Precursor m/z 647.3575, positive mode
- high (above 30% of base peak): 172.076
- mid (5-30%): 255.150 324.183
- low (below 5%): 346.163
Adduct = [2M+H]+
Neutral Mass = 323.1746
Formula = C18H21N5O
Fragments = 324.183 C18H22N5O+, 255.150 C16H19N2O+, 172.076 C11H10NO+
Smiles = CCn1cc(C(=O)N2CCCC2Cn2ccnn2)c2ccccc21
Instrument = Bruker timsTOF Pro 2
Collision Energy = 40 eV
Ccs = 241.9
